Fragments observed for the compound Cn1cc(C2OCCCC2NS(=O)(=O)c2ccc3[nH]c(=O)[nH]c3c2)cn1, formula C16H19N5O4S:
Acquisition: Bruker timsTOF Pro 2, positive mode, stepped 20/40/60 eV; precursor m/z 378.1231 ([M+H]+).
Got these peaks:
LARGE (>30%): 378.124 / 296.071 / 181.121 / 181.007 / 165.103 / 133.040 / 105.045 / 98.060 / 95.061
MEDIUM (5-30%): 197.002 / 149.035 / 137.095 / 137.071 / 136.088 / 116.071 / 83.060
